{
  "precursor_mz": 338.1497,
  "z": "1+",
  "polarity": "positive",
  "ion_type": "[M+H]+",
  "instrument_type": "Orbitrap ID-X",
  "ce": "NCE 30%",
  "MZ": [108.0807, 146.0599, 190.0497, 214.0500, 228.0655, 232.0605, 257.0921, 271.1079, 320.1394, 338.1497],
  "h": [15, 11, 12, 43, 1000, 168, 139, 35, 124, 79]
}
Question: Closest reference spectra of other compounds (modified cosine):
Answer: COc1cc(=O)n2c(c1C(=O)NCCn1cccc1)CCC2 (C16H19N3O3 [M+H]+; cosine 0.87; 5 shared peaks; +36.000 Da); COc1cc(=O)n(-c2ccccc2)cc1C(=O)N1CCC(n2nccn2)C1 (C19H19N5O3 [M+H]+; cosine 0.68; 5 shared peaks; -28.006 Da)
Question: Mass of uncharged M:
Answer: 337.1426
Question: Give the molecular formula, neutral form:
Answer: C19H19N3O3
Question: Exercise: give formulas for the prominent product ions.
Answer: 320.1394 C19H18N3O2+; 271.1079 C15H15N2O3+; 257.0921 C14H13N2O3+; 228.0655 C13H10NO3+; 214.0500 C12H8NO3+
Question: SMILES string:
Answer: COc1cc(=O)n(-c2ccccc2)cc1C(=O)NCCn1cccc1
